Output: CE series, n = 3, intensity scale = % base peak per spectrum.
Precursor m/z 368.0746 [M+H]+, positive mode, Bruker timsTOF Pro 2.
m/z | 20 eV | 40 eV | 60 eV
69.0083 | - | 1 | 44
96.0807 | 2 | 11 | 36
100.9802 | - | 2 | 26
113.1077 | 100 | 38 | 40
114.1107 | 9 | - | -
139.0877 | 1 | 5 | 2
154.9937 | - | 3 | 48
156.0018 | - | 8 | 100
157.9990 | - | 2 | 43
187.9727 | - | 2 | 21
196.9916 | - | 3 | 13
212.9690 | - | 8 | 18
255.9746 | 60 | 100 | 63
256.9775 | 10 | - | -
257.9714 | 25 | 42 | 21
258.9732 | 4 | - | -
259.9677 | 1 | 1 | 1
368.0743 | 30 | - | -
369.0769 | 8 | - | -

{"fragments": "255.9746 C9H4ClFN3OS+, 212.9690 C8H3ClFN2S+, 113.1077 C6H13N2+, 96.0807 C6H10N+, 69.0083 C2HN2O+", "formula": "C15H15ClFN5OS", "smiles": "O=C(Nc1nnc(-c2c(F)cccc2Cl)s1)N1CC2CCC1CN2"}
